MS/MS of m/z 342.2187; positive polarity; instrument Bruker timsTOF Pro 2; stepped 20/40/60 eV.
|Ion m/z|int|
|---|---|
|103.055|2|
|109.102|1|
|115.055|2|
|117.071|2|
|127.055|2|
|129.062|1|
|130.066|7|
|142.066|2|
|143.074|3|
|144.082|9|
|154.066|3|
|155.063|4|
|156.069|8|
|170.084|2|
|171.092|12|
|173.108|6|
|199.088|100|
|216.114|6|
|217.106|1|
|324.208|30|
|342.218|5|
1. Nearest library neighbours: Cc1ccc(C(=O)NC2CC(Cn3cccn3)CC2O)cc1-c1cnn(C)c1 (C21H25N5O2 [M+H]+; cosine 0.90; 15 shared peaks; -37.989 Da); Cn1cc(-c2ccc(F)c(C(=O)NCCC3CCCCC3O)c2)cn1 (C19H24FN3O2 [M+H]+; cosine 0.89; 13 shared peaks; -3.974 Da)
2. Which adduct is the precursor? [M+H]+
3. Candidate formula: C20H27N3O2
4. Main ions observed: 324.208 C20H26N3O+, 199.088 C12H11N2O+, 171.092 C11H11N2+, 156.069 C10H8N2+, 144.082 C10H10N+
5. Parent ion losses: H2O (water) to 324.208
6. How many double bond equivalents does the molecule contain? 9
7. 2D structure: Cc1ccc(C(=O)NCCC2CCCCC2O)cc1-c1cnn(C)c1
8. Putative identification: rac-N-{2-[(1R,2R)-2-hydroxycyclohexyl]ethyl}-4-methyl-3-(1-methyl-1H-pyrazol-4-yl)benzamide
